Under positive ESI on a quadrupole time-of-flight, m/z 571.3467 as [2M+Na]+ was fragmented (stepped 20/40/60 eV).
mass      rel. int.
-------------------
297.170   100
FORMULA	C15H22N4O
